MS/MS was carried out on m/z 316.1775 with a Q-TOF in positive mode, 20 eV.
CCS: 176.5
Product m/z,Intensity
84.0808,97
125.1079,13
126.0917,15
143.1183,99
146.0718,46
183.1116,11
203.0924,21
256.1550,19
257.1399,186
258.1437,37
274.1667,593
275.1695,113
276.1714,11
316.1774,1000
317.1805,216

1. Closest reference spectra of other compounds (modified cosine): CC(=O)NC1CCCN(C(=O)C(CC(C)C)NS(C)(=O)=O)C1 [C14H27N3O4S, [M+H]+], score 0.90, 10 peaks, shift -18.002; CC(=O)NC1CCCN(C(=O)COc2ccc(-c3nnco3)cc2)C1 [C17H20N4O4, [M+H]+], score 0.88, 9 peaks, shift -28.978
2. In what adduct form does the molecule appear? [M+H]+
3. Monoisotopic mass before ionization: 315.1695
4. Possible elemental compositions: C16H21N5O2 (+2.2 ppm), C14H26N3O3P (-3.0 ppm), C8H26ClN9S (-5.8 ppm), C9H26N5O5P (+9.7 ppm); 24 CHNOPSFCl formulas within 10 ppm
5. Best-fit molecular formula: C16H21N5O2
6. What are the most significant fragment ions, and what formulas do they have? 274.1667 C14H20N5O+, 257.1399 C14H17N4O+, 146.0718 C8H8N3+, 143.1183 C7H15N2O+, 84.0808 C5H10N+
7. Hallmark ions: 84.0808 = tetrahydropyridinium (piperidine type)
8. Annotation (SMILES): CC(=O)NC1CCCN(C(=O)Cn2cc(-n3cccc3)cn2)C1
9. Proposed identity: N-(1-{2-[4-(1H-pyrrol-1-yl)-1H-pyrazol-1-yl]acetyl}piperidin-3-yl)acetamide
